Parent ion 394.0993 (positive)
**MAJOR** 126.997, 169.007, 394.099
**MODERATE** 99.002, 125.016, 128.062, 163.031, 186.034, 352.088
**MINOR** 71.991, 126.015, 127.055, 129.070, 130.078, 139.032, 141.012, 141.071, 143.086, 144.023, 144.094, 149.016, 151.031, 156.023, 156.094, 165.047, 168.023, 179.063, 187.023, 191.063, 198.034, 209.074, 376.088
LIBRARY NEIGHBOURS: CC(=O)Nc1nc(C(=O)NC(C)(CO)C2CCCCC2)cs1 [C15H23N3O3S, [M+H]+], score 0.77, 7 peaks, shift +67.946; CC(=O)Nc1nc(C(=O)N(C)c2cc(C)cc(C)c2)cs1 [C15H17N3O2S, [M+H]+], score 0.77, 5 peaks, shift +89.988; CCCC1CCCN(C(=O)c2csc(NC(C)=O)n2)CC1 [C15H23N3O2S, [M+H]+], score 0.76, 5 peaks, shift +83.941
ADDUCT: [M+H]+
FORMULA: C18H20ClN3O3S
DIAGNOSTIC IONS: 125.016 = chlorobenzyl
GROUPS: amide; benzene ring; thiazole; aryl chloride
NAME: N-{[4-(3-chlorophenyl)oxan-4-yl]methyl}-2-acetamido-1,3-thiazole-4-carboxamide
SMILES: CC(=O)Nc1nc(C(=O)NCC2(c3cccc(Cl)c3)CCOCC2)cs1
INSTRUMENT: Bruker timsTOF Pro 2
COLLISION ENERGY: 20/40/60 eV combined
CCS: 193.5
